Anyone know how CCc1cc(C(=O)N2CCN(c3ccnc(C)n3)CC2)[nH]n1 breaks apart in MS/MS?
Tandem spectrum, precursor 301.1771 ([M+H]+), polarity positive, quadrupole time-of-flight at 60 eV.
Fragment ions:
s >30%:
123.0558 [C6H7N2O+]
m 5-30%:
136.0877 [C7H10N3+], 179.1299 [C9H15N4+], 95.0611 [C5H7N2+], 122.0723 [C6H8N3+], 109.0766, 108.0324, 93.0457 [C5H5N2+]
w <5%:
110.0733, 94.0528 [C5H6N2+], 108.0689, 192.1132 [C10H14N3O+]
